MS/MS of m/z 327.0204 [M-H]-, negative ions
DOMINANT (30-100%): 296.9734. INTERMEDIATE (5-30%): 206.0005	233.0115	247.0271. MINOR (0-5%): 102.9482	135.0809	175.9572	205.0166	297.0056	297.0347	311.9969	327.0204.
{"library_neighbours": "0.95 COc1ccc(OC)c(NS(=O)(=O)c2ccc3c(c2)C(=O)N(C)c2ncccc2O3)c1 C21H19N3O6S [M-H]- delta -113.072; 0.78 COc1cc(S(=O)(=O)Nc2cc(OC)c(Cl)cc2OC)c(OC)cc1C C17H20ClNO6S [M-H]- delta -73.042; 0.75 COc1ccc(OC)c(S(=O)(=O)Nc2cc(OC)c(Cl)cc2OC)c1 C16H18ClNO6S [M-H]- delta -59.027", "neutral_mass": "328.0285", "formula": "C13H13ClN2O4S", "fragments": "296.9734 C11H6ClN2O4S-; 175.9572 C5H3ClNO2S-", "smiles": "COc1ccc(OC)c(NS(=O)(=O)c2ccc(Cl)nc2)c1", "instrument": "Orbitrap ID-X", "collision_energy": "NCE 45"}
